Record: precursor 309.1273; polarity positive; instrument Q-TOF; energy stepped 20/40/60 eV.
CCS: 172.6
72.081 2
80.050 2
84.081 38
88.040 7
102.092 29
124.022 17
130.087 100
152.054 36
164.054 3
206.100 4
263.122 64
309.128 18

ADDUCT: [M+H]+
CANDIDATE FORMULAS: C23H16O (-0.3 ppm), C15H20N2O3S (+1.8 ppm), C17H18F2O3 (-7.7 ppm); 42 CHNOPSFCl formulas within 10 ppm
FORMULA: C15H20N2O3S
FRAGMENTS: 263.122 C14H19N2OS+, 152.054 C8H10NS+, 130.087 C6H12NO2+, 124.022 C6H6NS+, 102.092 C5H12NO+, 88.040 C3H6NO2+, 84.081 C5H10N+
SMILES: CCCC(NCC(=O)N1CCSc2ccccc21)C(=O)O
